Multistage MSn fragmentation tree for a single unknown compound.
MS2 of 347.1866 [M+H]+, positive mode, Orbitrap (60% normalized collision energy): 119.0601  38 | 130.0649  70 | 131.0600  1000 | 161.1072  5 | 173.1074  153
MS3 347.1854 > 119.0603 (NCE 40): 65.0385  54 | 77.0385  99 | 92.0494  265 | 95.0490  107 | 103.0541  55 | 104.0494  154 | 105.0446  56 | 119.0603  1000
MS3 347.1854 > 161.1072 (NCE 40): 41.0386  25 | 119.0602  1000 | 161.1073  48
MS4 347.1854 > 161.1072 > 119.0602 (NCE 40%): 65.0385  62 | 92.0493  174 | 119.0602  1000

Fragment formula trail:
C21H23N4O+ -(C14H16N2O)-> C7H7N2+
C21H23N4O+ -(C11H10N2O)-> C10H13N2+ -(C3H6)-> C7H7N2+
Formula: C21H22N4O
Name: 2-(1H-INDOL-3-YL)-N-{[1-(PROPAN-2-YL)-1H-1,3-BENZODIAZOL-5-YL]METHYL}ACETAMIDE
Smiles: CC(C)n1cnc2cc(CNC(=O)Cc3c[nH]c4ccccc34)ccc21
